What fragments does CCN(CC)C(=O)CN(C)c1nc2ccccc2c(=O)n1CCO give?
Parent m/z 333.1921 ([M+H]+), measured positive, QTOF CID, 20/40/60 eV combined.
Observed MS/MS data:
mz = 90.0342, 145.0401, 145.1340, 146.0244, 189.0669, 232.1088, 333.1928
Rel. Int. = 0.09, 0.03, 0.03, 0.73, 1.00, 0.29, 0.22
